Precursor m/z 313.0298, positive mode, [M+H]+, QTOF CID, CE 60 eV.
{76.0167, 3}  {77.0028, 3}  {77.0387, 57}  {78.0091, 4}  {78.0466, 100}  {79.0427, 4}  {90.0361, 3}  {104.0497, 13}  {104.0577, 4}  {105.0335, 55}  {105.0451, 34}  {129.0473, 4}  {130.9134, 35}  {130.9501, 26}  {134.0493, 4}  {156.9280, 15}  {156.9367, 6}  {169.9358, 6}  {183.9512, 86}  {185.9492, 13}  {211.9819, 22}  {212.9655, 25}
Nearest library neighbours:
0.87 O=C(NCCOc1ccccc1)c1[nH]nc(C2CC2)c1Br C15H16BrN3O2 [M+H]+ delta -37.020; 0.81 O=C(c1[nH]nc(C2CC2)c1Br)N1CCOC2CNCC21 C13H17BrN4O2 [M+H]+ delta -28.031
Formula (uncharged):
C11H13BrN4O2
Annotated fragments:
212.9655 C7H6BrN2O+; 183.9512 C5H3BrN3+; 105.0451 C6H5N2+
What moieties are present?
amide, lactam, piperazine, pyrazole, aryl bromide
SMILES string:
O=C1CN(C(=O)c2[nH]nc(C3CC3)c2Br)CCN1
